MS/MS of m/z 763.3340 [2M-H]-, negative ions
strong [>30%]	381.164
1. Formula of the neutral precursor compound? C19H24F2N2O4
2. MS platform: Bruker timsTOF Pro 2
3. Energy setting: 20 eV
4. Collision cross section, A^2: 263.1
